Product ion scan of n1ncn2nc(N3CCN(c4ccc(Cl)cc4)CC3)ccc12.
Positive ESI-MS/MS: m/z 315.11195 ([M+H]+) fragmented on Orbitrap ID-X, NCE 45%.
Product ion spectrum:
dominant at m/z 56.04935 [C3H6N+] / 121.05065 [C5H5N4+] / 246.07914 / 315.11183 [C15H16ClN6+].
intermediate at m/z 138.01035 [C7H5ClN+] / 162.07719 [C7H8N5+] / 166.04174 [C9H9ClN+] / 195.06822 [C10H12ClN2+].
